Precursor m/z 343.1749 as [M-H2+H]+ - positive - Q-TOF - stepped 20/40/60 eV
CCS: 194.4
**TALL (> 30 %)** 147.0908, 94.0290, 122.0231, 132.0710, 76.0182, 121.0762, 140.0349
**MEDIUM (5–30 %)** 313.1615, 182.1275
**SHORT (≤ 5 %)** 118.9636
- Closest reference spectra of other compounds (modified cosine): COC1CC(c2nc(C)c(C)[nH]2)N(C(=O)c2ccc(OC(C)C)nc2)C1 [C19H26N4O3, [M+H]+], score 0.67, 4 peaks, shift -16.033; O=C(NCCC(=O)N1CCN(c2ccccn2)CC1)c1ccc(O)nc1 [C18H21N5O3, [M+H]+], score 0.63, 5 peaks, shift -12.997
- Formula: C18H24N4O3
- Main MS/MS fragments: 147.0908 C9H11N2+, 122.0231 C6H4NO2+, 121.0762 C7H9N2+, 94.0290 C5H4NO+, 76.0182 C5H2N+
- What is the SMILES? CC(C)Oc1ccc(C(=O)N2CC(CO)C(c3cnn(C)c3)C2)nc1
